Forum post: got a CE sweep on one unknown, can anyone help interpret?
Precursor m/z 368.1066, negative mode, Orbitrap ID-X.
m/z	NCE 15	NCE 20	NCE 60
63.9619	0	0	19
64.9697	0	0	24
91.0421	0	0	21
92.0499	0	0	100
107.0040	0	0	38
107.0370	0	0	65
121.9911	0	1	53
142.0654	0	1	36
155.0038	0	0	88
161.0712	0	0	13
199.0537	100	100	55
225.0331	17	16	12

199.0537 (C8H11N2O2S-) dominates at low energy and 92.0499 (C6H6N-) at high energy.
1. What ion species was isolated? [M-H]-
2. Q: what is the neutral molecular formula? C19H19N3O3S
3. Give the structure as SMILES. c1cc(S(=O)(=O)NCC)ccc1NC(=O)Nc1cccc2ccccc12
